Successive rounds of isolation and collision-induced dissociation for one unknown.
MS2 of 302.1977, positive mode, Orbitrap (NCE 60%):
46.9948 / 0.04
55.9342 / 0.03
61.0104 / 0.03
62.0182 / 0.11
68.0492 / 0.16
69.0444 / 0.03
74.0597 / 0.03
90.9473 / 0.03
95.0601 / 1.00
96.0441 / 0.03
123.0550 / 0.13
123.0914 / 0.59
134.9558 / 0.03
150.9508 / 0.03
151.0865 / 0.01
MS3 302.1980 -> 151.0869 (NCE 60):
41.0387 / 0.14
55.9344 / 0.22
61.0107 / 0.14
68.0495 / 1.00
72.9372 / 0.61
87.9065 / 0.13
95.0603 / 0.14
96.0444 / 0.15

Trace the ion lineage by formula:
C16H24N5O+ -(C8H13N3)-> C8H11N2O+
Adduct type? [M+H]+
Best-fit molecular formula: C16H23N5O
Enter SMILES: CCOc1ncnc2c1CN(CCc1cnn(CC)c1)CC2
